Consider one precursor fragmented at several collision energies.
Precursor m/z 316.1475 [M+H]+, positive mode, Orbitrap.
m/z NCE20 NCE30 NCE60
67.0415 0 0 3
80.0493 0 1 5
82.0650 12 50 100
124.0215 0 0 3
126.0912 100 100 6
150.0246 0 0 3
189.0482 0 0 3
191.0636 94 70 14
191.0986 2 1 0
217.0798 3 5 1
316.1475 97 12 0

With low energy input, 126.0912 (C7H12NO+) is the prominent product ion; with high energy input, 82.0650 (C5H8N+) is.
{"formula": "C17H21N3OS", "smiles": "O=C(CCC1CCNC1)Nc1ccc2nc(C3CC3)sc2c1"}
